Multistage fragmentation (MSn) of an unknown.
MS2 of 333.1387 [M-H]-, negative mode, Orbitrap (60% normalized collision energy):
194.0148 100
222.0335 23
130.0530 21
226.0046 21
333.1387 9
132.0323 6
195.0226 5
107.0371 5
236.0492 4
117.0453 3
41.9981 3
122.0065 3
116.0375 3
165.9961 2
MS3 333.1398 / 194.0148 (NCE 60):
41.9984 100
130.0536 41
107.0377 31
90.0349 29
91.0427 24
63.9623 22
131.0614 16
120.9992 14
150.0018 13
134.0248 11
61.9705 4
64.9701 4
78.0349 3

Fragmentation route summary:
C16H21N4O2S-, minus C8H15N2 gives C8H6N2O2S-
FORMULA	C16H22N4O2S
SMILES	O=S1(=O)N=C(CN2CCN(CC3CC3)CC2)Nc2ccccc21
